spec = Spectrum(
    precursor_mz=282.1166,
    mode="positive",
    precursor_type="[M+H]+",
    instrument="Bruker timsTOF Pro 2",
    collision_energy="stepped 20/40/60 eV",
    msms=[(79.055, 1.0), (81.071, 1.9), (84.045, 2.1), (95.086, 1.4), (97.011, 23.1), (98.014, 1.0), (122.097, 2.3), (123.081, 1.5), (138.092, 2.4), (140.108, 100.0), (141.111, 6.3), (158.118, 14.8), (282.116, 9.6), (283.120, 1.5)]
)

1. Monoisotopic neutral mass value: 281.1086
2. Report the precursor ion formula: C14H20NO3S+
3. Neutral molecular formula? C14H19NO3S
4. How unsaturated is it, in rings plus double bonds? 6
5. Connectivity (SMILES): c1cc(CC(=O)N2CCCCC2CCC(=O)O)cs1
